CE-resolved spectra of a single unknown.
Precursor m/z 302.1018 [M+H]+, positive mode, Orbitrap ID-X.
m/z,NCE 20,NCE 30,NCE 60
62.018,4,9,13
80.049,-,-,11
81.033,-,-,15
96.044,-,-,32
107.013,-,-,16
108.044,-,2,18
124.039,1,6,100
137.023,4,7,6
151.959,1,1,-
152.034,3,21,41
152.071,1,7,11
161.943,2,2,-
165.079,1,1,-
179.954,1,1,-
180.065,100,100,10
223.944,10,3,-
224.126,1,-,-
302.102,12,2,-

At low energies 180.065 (C9H10NO3+) dominates the spectrum; 124.039 (C6H6NO2+) does so at high energies.
- Which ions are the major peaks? 180.065 C9H10NO3+, 152.071 C8H10NO2+, 152.034 C7H6NO3+, 124.039 C6H6NO2+, 108.044 C6H6NO+, 107.013 C6H3O2+, 81.033 C5H5O+, 80.049 C5H6N+
- Composition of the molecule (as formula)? C16H15NO5
- Give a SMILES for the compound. CCOC(=O)c1ccc(Oc2ccc3c(c2)OCO3)c(N)c1
